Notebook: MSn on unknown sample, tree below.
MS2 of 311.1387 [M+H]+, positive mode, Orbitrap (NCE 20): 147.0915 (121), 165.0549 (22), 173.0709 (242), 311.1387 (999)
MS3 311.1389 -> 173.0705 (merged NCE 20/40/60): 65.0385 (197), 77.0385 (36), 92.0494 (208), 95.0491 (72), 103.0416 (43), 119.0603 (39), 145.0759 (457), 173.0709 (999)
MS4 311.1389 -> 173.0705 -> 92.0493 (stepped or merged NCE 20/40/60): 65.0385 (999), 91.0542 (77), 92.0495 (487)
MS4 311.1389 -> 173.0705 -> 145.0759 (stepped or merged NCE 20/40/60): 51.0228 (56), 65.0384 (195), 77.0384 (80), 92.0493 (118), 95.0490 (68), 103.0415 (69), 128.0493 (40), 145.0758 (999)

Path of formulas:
C18H19N2O3+ -(C8H10O2)-> C10H9N2O+ -(CO)-> C9H9N2+
formula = C18H18N2O3
smiles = CCc1cc(C(=O)Cc2nc3ccccc3n2C)c(O)cc1O
